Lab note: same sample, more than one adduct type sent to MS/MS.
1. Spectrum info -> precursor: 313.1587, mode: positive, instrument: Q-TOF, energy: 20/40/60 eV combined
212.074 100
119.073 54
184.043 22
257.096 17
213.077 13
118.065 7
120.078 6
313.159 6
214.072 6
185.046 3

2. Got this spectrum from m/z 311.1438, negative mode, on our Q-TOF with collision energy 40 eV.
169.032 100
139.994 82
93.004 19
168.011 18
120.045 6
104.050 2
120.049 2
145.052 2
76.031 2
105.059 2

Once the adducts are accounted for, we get 312.1514 from 313.1587 as [M+H]+; 312.1511 from 311.1438 as [M-H]-.
Q: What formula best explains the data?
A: C15H24N2O3S
Q: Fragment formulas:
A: from the [M+H]+ precursor, 257.096 C11H17N2O3S+, 212.074 C10H14NO2S+, 184.043 C8H10NO2S+, 119.073 C8H9N+, 118.065 C8H8N+
Q: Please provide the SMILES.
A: O=S(=O)(CC)c1ccc(N(C)CC(=O)NC(C)(C)C)cc1
Q: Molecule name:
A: N-tert-butyl-2-{[4-(ethanesulfonyl)phenyl](methyl)amino}acetamide
